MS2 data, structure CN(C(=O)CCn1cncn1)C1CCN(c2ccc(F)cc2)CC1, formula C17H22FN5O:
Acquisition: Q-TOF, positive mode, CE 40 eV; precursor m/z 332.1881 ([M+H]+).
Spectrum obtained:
{"mz_values": [122.0404, 124.0560, 136.0562, 150.0720, 163.0796, 176.0873, 178.1034], "intensity_values": [8, 15, 3, 18, 4, 6, 100], "ann": ["C7H5FN+", "C7H7FN+", "C8H7FN+", "C9H9FN+", "C10H10FN+", "C11H11FN+", "C11H13FN+"]}
CCS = 172.9
